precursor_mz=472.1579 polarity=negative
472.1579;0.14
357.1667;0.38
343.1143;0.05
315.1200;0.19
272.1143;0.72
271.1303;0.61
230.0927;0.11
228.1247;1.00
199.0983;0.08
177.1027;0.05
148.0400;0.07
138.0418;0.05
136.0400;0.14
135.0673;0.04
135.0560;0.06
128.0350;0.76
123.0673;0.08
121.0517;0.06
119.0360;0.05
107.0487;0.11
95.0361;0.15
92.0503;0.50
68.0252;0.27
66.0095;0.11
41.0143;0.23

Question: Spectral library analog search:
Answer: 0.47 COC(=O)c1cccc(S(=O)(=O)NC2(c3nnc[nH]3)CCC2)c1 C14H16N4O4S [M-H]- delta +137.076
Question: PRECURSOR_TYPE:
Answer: [M-H]-
Question: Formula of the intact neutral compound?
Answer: C20H23N7O7
Question: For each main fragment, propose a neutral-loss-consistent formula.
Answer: 357.1667 C17H21N6O3-; 230.0927 C12H12N3O2-; 199.0983 C11H11N4-; 128.0350 C5H6NO3-; 123.0673 C5H7N4-; 107.0487 C5H5N3-; 95.0361 C3H3N4-; 92.0503 C6H6N-
Question: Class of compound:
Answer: Organoheterocyclic compounds > Pteridines and derivatives > Pterins and derivatives
Question: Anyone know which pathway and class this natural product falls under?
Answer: Alkaloids > Pseudoalkaloids
Question: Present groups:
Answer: carboxylic acid; amide; aniline nitrogen; benzene ring; pyrimidine
Question: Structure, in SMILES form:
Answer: Nc1nc(=O)c2c([nH]1)NCC(CNc1ccc(C(=O)NC(CCC(=O)O)C(=O)O)cc1)N2C=O
Question: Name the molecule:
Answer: Calcium levofolinate
Question: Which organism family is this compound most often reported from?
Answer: Hominidae
Question: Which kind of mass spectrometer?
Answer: Orbitrap ID-X, MSn scans merged into one pseudo-MS2
Question: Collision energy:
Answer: merged NCE 20/40/45/60
